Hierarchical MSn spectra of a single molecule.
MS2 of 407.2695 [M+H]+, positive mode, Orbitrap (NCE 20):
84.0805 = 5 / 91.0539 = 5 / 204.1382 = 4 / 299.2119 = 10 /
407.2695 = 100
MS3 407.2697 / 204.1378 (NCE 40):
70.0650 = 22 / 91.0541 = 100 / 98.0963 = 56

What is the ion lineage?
C26H35N2O2+, minus C13H17NO gives C13H18NO+
{"formula": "C26H34N2O2", "smiles": "Cc1cccc(CC(=O)N2CCC(N3CCCC3COCc3ccccc3)CC2)c1"}
